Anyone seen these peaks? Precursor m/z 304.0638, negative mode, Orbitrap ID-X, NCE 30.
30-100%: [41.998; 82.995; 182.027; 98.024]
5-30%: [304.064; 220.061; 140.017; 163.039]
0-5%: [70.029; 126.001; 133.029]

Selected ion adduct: [M-H]-. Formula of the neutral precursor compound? C15H15NO4S. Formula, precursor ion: C15H14NO4S-. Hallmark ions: 41.998 = cyanate. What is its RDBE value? 9. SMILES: CC(O)(CNC(=O)c1cccs1)c1ccc2c(c1)OCO2.
